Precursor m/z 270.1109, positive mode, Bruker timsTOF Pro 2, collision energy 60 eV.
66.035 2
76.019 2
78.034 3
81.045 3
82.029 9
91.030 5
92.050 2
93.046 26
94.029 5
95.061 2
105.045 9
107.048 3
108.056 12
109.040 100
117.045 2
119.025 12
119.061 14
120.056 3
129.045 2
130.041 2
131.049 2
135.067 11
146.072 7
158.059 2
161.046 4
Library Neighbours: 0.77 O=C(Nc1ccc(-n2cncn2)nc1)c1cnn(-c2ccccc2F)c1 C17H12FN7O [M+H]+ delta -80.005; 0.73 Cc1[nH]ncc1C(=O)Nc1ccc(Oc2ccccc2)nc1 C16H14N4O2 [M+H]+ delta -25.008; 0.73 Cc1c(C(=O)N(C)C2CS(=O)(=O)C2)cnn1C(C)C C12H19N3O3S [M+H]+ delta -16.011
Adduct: [M+H]+
Neutral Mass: 269.1025
Formula: C12H11N7O
Precursor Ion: C12H12N7O+
Fragments: 119.025 C6H3N2O+, 109.040 C5H5N2O+, 108.056 C5H6N3+, 105.045 C6H5N2+, 94.029 C5H4NO+, 93.046 C5H5N2+, 91.030 C5H3N2+, 81.045 C4H5N2+
Smiles: Cn1cc(C(=O)Nc2ccc(-n3cncn3)nc2)cn1
Name: 1-methyl-N-[6-(1H-1,2,4-triazol-1-yl)pyridin-3-yl]-1H-pyrazole-4-carboxamide
